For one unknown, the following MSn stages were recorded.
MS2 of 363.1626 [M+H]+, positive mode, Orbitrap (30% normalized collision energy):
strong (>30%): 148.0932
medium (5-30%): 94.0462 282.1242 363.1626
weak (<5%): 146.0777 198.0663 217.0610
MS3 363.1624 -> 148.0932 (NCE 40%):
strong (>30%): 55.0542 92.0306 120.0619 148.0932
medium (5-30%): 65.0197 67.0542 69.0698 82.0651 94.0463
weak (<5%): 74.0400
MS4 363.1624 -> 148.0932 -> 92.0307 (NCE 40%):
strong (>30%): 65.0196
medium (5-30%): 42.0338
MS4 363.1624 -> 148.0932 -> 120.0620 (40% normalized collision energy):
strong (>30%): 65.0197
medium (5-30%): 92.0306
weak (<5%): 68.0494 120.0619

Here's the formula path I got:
C18H21F2N4O2+ -(C11H9N3O2)-> C7H12F2N+ -(C4H8)-> C3H4F2N+
C18H21F2N4O2+ -(C11H9N3O2)-> C7H12F2N+ -(C2H4)-> C5H8F2N+
FORMULA	C18H20F2N4O2
SMILES	c1ccccc1Oc1cnc(C(=O)NC2CCN(CC(F)F)CC2)cn1
NAME	N-[1-(2,2-difluoroethyl)piperidin-4-yl]-5-phenoxypyrazine-2-carboxamide
